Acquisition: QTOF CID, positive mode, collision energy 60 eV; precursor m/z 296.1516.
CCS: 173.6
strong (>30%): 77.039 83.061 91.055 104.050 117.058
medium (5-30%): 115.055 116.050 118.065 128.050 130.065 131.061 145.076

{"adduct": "[M+H]+", "formula": "C16H17N5O", "smiles": "CC(Nc1cnn(-c2ccccc2)c1)c1nc(C2CC2)no1", "name": "N-[1-(3-cyclopropyl-1,2,4-oxadiazol-5-yl)ethyl]-1-phenyl-1H-pyrazol-4-amine"}
